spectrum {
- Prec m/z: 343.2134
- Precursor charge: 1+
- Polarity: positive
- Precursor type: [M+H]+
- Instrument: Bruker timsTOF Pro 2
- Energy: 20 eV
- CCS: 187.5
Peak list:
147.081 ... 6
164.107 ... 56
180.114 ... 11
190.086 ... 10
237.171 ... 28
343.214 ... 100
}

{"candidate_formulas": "C19H26N4O2 (+1.6 ppm), C17H31N2O3P (-3.2 ppm), C18H31ClN2O2 (-3.7 ppm), C12H31N4O5P (+8.5 ppm); 33 CHNOPSFCl formulas within 10 ppm", "formula": "C19H26N4O2", "smiles": "CC(C)CCn1ccc(NC(=O)N2Cc3ccccc3OCC2C)n1", "name": "3-methyl-N-[1-(3-methylbutyl)-1H-pyrazol-3-yl]-2,3,4,5-tetrahydro-1,4-benzoxazepine-4-carboxamide"}
